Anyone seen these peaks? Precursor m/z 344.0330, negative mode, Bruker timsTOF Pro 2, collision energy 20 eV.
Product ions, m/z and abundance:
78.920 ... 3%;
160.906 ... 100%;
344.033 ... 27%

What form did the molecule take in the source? [M-H]-. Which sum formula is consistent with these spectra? C14H20BrNO2S. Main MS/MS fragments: 160.906 C4H2BrS-. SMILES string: CC(C)(CNC(=O)c1cc(Br)cs1)C1CCOCC1.
